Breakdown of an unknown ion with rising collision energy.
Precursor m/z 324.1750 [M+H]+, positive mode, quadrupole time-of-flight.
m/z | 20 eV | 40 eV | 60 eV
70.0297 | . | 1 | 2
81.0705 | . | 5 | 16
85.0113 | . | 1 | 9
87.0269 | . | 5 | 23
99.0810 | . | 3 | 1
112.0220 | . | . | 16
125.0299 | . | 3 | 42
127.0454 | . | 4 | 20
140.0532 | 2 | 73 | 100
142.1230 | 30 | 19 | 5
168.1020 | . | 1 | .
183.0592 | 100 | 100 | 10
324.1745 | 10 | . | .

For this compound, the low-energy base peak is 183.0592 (C8H11N2OS+) and the high-energy base peak is 140.0532 (C7H10NS+).
Question: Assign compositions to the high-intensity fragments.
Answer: 183.0592 C8H11N2OS+, 142.1230 C8H16NO+, 140.0532 C7H10NS+, 127.0454 C6H9NS+, 125.0299 C6H7NS+, 112.0220 C5H6NS+, 81.0705 C6H9+
Question: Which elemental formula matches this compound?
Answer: C16H25N3O2S
Question: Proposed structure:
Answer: CCc1cnc(CCNC(=O)N2CCOC3(CCCC3)C2)s1
